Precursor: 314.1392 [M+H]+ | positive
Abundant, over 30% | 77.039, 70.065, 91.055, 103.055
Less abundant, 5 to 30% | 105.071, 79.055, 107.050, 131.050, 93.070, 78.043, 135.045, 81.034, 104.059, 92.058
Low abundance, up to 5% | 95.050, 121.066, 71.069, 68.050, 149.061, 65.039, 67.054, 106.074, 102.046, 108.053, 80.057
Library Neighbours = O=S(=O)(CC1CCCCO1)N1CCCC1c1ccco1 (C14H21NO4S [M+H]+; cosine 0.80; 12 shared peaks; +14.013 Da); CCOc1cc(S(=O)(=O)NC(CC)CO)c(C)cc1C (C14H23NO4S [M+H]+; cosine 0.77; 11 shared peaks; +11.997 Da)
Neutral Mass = 313.1314
Candidate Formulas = C9H21FN5O4P (+1.3 ppm), C18H19NO4 (+1.6 ppm), C10H23N3O6S (+3.7 ppm), C13H19F4NO3 (+5.8 ppm), C13H25F2NOS2 (-8.4 ppm); 37 CHNOPSFCl formulas within 10 ppm
Formula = C18H19NO4
Diagnostic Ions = 91.055 = benzyl/tropylium; 77.039 = phenyl; 70.065 = pyrrolinium (proline/pyrrolidine immonium)
Smiles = O=C(O)c1ccc(CCC(=O)N2CCCC2c2ccco2)cc1
Instrument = Bruker timsTOF Pro 2
Collision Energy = 60 eV
Ccs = 174.6
